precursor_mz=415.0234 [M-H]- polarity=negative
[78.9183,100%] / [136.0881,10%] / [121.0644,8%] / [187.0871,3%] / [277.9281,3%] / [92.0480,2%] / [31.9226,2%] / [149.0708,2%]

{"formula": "C18H17BrN4OS", "fragments": "136.0881 C7H10N3-; 78.9183 Br-", "groups": "amide; benzene ring; pyrazole; thiazole; aryl bromide", "name": "2-[2-(3-bromophenyl)-1,3-thiazol-4-yl]-N-{2-methyl-2H,4H,5H,6H-cyclopenta[c]pyrazol-3-yl}acetamide", "smiles": "Cn1nc2c(c1NC(=O)Cc1csc(-c3cccc(Br)c3)n1)CCC2", "instrument": "Bruker timsTOF Pro 2", "collision_energy": "40 eV", "ccs": "202.7"}
